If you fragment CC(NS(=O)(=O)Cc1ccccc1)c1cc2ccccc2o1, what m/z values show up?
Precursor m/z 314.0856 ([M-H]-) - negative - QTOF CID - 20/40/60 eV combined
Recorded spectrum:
# high, 30-100%
63.963 / 314.085
# mid, 5-30%
117.034 / 155.017 / 196.044
# low, 0-5%
77.978 / 159.068 / 223.028
Collision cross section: 174.3
